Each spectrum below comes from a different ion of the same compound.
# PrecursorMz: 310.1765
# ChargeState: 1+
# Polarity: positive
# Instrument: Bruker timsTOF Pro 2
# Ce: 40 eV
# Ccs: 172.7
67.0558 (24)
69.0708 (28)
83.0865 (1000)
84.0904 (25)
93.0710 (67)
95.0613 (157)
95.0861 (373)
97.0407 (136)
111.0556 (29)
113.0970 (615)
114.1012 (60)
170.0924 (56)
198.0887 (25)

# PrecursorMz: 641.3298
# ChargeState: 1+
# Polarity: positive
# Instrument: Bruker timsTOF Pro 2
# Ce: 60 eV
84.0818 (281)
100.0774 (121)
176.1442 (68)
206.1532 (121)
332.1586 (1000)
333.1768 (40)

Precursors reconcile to 309.1692 from 310.1765 as [M+H]+, 309.1703 from 641.3298 as [2M+Na]+.
Suggest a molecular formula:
C15H23N3O4
Fragment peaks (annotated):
from the [M+H]+ precursor, 113.0970 C7H13O+; 97.0407 C4H5N2O+; 95.0861 C7H11+; 95.0613 C5H7N2+; 83.0865 C6H11+
SMILES:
Cc1noc(COC2CN(C(=O)C3OCCC3C(C)C)C2)n1
State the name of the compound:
3-methyl-5-[({1-[(2R,3R)-3-(propan-2-yl)oxolane-2-carbonyl]azetidin-3-yl}oxy)methyl]-1,2,4-oxadiazole
